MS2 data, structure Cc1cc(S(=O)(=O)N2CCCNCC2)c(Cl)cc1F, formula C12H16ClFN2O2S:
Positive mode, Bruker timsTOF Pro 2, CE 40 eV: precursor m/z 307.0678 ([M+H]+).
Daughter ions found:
99.0929	100%
206.9687	38%
143.0066	21%
159.0017	14%
85.0773	12%
250.0103	8%
171.0128	8%
307.0683	8%
70.0668	5%
68.0511	4%
279.0379	4%
